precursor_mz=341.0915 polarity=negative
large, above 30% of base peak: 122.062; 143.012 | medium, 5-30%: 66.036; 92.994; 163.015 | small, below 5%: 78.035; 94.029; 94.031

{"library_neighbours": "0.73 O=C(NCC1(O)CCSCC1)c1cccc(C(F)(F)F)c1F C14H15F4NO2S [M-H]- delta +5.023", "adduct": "[M-H]-", "neutral_mass": "342.0991", "candidate_formulas": "C14H11FN8O2 (-0.4 ppm), C16H23ClN2S2 (-1.0 ppm), C16H14F4N2O2 (-1.1 ppm), C10H20Cl2N6O3 (+4.0 ppm), C15H20Cl2N4O (-7.7 ppm); 86 CHNOPSFCl formulas within 10 ppm", "formula": "C16H14F4N2O2", "fragments": "143.012 C7H2F3-, 94.029 C5H4NO-, 78.035 C5H4N-", "groups": "amide, benzene ring, trifluoromethyl, aryl fluoride", "smiles": "O=C(NCc1noc2c1CCCC2)c1cc(C(F)(F)F)ccc1F", "instrument": "Bruker timsTOF Pro 2", "collision_energy": "60 eV", "ccs": "176.2"}
